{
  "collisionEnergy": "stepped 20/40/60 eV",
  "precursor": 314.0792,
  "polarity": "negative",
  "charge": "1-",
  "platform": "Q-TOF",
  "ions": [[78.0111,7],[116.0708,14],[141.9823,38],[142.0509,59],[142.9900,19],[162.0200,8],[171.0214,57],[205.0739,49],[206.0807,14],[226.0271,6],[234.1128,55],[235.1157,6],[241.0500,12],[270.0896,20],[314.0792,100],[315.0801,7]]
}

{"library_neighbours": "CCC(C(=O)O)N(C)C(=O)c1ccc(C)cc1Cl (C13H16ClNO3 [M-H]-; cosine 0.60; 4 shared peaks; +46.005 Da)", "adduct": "[M-H]-", "formula": "C14H18ClNO5", "groups": "carboxylic acid; amide; phenol; benzene ring; aryl chloride", "smiles": "CCOc1cc(C(=O)NC(C(=O)O)C(C)C)cc(Cl)c1O"}
